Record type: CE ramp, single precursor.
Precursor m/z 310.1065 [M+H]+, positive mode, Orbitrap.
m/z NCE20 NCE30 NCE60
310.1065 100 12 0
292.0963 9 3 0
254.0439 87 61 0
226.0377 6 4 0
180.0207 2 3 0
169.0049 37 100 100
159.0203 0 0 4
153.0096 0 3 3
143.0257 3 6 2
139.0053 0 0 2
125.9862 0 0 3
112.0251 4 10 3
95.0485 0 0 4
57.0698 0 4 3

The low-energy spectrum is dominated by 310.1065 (C13H17ClN5O2+), the high-energy spectrum by 169.0049 (C8H6ClO2+).
- Annotated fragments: 254.0439 C9H9ClN5O2+, 169.0049 C8H6ClO2+
- Molecular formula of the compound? C13H16ClN5O2
- Write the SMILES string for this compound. n1c(NC(=O)c2ccc(OC)c(Cl)c2)nnn1CCCC
